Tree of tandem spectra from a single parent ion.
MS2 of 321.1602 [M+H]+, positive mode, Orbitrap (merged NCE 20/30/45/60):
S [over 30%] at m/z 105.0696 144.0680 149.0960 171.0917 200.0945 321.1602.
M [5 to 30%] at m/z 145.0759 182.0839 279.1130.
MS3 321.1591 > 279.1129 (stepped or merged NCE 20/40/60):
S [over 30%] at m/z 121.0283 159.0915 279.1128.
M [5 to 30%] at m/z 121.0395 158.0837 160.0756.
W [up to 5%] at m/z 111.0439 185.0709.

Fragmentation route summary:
C20H21N2O2+ -(C3H6)-> C17H15N2O2+
FORMULA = C20H20N2O2
SMILES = Cc1ccc(OC(C)C(=O)Nc2cccc3cccnc23)c(C)c1
NAME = 2-(2,4-dimethylphenoxy)-N-(8-quinolinyl)propanamide
